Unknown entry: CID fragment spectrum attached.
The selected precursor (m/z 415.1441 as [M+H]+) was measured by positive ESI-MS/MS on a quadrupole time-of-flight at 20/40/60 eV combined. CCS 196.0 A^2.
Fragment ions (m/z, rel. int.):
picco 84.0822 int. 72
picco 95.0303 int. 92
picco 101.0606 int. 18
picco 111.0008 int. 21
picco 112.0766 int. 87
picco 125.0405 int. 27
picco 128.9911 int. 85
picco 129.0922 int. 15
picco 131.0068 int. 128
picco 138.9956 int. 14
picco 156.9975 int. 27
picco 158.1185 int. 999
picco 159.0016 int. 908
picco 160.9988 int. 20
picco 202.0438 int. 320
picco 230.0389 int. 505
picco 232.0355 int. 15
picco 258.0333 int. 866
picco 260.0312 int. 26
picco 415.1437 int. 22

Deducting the [M+H]+ adduct from the precursor gives 415.1441 - 1.0073 = 414.1368 Da.
Accurate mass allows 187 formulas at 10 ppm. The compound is C19H24ClFN2O5 (+2.5 ppm, 8 rings plus double bonds).
Interpretation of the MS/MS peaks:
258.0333 C11H10ClFNO3+, loss of C8H15NO2
230.0389 C10H10ClFNO2+, loss of C9H15NO3
202.0438 C9H10ClFNO+, loss of C10H15NO4
159.0016 C7H5ClFO+, loss of C12H20N2O4
158.1185 C8H16NO2+, loss of C11H9ClFNO3
131.0068 C6H5ClF+, loss of C13H20N2O5
95.0303 C6H4F+, loss of C13H21ClN2O5
Spectrum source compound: CCOC(=O)C1CCCN(C(=O)CN(C)C(=O)COc2ccc(F)cc2Cl)C1, C19H24ClFN2O5.
